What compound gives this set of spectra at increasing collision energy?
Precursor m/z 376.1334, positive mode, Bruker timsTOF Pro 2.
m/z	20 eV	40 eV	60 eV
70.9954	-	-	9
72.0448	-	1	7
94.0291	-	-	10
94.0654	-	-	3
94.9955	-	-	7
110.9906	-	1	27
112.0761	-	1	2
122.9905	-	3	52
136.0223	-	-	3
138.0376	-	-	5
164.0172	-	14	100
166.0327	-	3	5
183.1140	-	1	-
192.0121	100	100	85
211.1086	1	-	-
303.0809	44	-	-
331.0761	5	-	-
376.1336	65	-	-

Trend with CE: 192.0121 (C9H6NO2S+) dominant early, 164.0172 (C8H6NOS+) dominant late.
Which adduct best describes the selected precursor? [M+H]+
What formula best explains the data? C18H21N3O4S
Output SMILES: Cc1sc(-c2ccco2)nc1C(=O)N1C(C(=O)N(C)C)CC2OCCC21
